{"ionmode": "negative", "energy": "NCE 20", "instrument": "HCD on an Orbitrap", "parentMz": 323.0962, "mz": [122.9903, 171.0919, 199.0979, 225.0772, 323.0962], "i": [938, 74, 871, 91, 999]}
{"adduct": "[M-H]-", "candidate_formulas": "C17H16N4OS (-3.1 ppm), C11H15F3N4O4 (-3.3 ppm), C13H18F2O7 (+4.4 ppm); 33 CHNOPSFCl formulas within 5 ppm", "formula": "C17H16N4OS", "smiles": "CC(=NNC(=O)Cc1cccs1)c1ccc(-n2ccnc2)cc1", "name": "N'-{1-[4-(1H-imidazol-1-yl)phenyl]ethylidene}-2-(2-thienyl)acetohydrazide"}
